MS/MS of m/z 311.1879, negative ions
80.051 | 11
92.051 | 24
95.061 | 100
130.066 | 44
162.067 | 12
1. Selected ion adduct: [M-H]-
2. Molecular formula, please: C18H24N4O
3. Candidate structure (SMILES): CCC1CN(c2ccccc2)CCN1C(=O)c1n[nH]c(C)c1C
4. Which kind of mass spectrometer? Bruker timsTOF Pro 2
5. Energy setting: 60 eV
6. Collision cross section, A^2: 184.3
